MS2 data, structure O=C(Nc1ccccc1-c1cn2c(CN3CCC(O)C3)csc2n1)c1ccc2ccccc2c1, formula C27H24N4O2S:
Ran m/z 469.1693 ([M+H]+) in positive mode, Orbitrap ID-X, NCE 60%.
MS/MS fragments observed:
```
    155.0489:999
    145.0646:323
```
